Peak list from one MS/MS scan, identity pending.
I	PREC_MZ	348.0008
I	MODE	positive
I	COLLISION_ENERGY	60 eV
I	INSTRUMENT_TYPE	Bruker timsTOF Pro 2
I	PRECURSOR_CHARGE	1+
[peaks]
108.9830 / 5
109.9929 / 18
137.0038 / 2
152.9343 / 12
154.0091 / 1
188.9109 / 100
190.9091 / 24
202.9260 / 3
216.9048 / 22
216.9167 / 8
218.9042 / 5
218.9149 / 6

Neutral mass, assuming [M+H]+: 348.0008 - 1.0073 = 346.9935 Da.
The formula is C13H15BrClNO3 (+3.3 ppm, RDBE 6).
With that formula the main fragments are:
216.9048 C7H3BrClO+, loss of C6H13NO2
188.9109 C6H3BrCl+, loss of C7H13NO3
152.9343 C6H2Br+, loss of C7H14ClNO3
109.9929 C6H3Cl+, loss of C7H13BrNO3
108.9830 C6H2Cl+, loss of C7H14BrNO3
Substructures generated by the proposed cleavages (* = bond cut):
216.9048 *C(=O)c1cc(Cl)ccc1Br
188.9109 *c1cc(Cl)ccc1Br
152.9343 *c1ccc(Br)c(*)c1
109.9929 *c1ccc(Cl)cc1*
We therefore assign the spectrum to COC1CC(CO)N(C(=O)c2cc(Cl)ccc2Br)C1, a compound of formula C13H15BrClNO3.
